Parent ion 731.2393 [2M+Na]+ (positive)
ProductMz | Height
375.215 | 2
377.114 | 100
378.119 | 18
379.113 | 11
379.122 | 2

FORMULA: C19H19ClN4O
PRECURSOR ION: C38H38Cl2N8NaO2+
INSTRUMENT: Bruker timsTOF Pro 2
COLLISION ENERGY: 20 eV
CCS: 265.8
